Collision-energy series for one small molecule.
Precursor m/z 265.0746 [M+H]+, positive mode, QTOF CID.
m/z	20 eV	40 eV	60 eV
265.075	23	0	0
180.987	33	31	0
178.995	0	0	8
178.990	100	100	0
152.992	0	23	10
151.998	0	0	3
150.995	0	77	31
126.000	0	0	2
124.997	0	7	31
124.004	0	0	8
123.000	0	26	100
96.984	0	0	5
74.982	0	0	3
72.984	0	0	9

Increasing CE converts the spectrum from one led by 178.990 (C9H4ClO2+) to one led by 123.000 (C7H4Cl+).
1. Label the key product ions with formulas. 178.990 C9H4ClO2+; 150.995 C8H4ClO+; 123.000 C7H4Cl+
2. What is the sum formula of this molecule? C13H13ClN2O2
3. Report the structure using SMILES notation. C1CC(N)CN1C(=O)c1ccc(Cl)c2occc12
4. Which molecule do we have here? 1-(7-chloro-1-benzofuran-4-carbonyl)pyrrolidin-3-amine
